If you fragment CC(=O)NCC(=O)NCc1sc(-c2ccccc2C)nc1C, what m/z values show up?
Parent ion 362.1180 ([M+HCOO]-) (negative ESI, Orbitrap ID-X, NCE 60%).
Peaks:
- Minor: 127.0506,274.1012,157.0433,98.0242,190.0689
- Moderate: 100.0220,41.9980,188.0531,97.0401,123.0557,150.0376
- Major: 70.9955,73.0401,44.9977,115.0507
